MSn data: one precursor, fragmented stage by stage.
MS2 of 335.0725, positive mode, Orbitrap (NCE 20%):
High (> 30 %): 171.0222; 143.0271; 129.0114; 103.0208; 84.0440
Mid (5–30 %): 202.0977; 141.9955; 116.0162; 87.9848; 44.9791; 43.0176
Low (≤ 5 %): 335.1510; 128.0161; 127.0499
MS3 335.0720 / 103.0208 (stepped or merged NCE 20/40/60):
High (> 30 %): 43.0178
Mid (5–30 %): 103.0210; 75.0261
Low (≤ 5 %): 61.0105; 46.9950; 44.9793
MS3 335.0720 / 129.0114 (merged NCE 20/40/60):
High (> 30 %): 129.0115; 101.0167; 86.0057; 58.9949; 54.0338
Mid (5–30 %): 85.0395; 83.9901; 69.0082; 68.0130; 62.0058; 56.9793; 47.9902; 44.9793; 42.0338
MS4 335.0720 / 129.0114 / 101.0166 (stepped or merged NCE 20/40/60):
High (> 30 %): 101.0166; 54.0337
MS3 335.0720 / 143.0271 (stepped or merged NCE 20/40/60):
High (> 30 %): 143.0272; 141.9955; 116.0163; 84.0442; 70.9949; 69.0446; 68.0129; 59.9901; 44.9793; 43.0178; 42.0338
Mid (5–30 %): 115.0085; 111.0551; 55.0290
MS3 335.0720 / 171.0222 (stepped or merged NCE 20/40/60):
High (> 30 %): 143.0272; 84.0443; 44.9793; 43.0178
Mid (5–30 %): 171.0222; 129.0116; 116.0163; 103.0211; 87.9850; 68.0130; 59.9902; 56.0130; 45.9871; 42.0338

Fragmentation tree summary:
C13H12FN6O2S+, minus C9H7FN4O gives C4H5N2OS+, minus CO gives C3H5N2S+
C13H12FN6O2S+, minus C8H5FN4O gives C5H7N2OS+
C13H12FN6O2S+, minus C7H5FN4 gives C6H7N2O2S+
adduct: [M+H]+
formula: C13H11FN6O2S
smiles: Cc1cc(NC(=O)CSc2nnnn2-c2ccccc2F)no1
